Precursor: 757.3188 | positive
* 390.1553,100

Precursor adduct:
[2M+Na]+
Candidate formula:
C19H21N5O3
What's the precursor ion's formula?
C38H42N10NaO6+
Instrument:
Bruker timsTOF Pro 2
Collision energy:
40 eV
CCS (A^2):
260.5
